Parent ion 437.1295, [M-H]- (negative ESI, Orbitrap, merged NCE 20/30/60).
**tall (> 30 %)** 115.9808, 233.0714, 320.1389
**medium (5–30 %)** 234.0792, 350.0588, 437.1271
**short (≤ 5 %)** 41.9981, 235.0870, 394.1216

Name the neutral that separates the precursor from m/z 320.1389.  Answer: C3H3NO2S
What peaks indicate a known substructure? 41.9981 = cyanate
Top-ranked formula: C22H22N4O4S
Ring/double-bond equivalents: 14
Can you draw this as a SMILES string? C1CN(Cc2c[nH]c(C=C3C(=O)Nc4ccc(CN5C(=O)CSC5=O)cc43)c2)CCO1
